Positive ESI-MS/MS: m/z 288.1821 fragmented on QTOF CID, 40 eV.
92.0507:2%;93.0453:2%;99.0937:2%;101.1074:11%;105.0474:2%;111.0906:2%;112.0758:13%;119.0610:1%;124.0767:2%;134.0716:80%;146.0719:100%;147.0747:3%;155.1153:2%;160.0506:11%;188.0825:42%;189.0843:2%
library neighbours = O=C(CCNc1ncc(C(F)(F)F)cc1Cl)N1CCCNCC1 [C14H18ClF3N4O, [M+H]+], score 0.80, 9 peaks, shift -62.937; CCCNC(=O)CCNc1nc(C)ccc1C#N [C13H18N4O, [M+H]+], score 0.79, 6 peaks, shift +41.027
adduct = [M+NH4]+
formula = C15H18N4O
precursor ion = C15H22N5O+
fragments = 146.0719 C8H8N3+; 134.0716 C7H8N3+
smiles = Cc1cncnc1N1CCNC(c2ccc(O)cc2)C1
name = 4-[4-(5-methylpyrimidin-4-yl)piperazin-2-yl]phenol
